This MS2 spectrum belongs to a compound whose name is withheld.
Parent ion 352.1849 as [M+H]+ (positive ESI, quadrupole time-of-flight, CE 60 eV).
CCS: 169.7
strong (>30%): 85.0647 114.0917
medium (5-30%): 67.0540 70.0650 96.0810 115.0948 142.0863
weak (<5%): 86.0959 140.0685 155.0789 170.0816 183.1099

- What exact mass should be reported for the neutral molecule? 351.1770
- Ion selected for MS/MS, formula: C15H25F3N3O3+
- Assign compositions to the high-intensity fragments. 142.0863 C7H12NO2+, 114.0917 C6H12NO+, 85.0647 C5H9O+, 70.0650 C4H8N+, 67.0540 C5H7+
- Label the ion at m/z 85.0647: C5H9O+
- Which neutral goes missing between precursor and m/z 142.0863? C8H13F3N2O
- Proposed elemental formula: C15H24F3N3O3
- Rings/DBs: 4
- Substructure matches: amide; lactam; alcohol; tertiary amine; trifluoromethyl
- Report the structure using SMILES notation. O=C(CN1CCCCC(O)C1=O)N1CCCN(CC(F)(F)F)CC1
